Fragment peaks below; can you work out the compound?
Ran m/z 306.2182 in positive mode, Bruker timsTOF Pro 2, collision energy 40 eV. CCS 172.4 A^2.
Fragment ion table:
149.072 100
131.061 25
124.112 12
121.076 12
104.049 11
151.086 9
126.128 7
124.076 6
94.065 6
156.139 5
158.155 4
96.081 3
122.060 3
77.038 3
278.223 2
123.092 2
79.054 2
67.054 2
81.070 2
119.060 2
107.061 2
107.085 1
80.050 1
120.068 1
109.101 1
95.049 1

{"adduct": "[M+H]+", "formula": "C17H27N3O2", "smiles": "COCCC1CCCCN(C(=O)c2cncnc2C(C)C)C1"}
